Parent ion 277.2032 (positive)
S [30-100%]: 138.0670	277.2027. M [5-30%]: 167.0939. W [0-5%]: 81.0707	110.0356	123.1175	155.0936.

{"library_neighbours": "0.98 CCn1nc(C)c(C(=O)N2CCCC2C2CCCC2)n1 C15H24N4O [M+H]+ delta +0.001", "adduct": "[M+H]+", "neutral_mass": "276.1950", "formula": "C15H24N4O", "precursor_ion": "C15H25N4O+", "fragments": "167.0939 C7H11N4O+; 155.0936 C6H11N4O+; 138.0670 C6H8N3O+; 123.1175 C9H15+; 81.0707 C6H9+", "smiles": "c1(C(=O)N2CCC(C)C3(CCC3)C2)nn(CC)nc1C", "name": "6-(2-ethyl-5-methyl-2H-1,2,3-triazole-4-carbonyl)-9-methyl-6-azaspiro[3.5]nonane", "instrument": "Bruker timsTOF Pro 2", "collision_energy": "20 eV", "ccs": "165.6"}
